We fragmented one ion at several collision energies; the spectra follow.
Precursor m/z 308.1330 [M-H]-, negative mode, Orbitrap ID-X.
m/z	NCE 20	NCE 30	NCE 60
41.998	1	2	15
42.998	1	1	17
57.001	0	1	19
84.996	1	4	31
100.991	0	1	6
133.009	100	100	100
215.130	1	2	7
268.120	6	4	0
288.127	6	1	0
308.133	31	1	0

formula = C14H17F2N5O
smiles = Cc1cc(CNc2nnc(C(F)F)o2)cc(N2CCCC2)n1
